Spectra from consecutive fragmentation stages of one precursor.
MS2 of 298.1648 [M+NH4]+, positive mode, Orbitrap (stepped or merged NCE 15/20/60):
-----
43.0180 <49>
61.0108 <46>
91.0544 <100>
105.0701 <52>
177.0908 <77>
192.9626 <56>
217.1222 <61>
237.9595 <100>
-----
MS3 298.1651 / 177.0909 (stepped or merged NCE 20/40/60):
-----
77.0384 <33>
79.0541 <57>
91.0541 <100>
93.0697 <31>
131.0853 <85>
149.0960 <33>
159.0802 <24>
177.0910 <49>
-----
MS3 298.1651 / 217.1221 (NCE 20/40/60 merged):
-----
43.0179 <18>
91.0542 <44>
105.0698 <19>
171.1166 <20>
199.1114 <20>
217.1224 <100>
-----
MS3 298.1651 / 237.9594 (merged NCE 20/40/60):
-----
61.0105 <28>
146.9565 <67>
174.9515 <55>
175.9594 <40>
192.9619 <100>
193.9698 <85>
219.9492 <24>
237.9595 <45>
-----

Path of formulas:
C15H24NO5+, minus C4H11NO3 gives C11H13O2+
C15H24NO5+, minus CH7NO3 gives C14H17O2+
- Which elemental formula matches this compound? C15H20O5
- Compound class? Lipids and lipid-like molecules / Prenol lipids
- Translate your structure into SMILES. C=C1C(=O)OC2OC3(C)CCC4C(C)CCC1C24OO3
- So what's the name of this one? Artemisitene
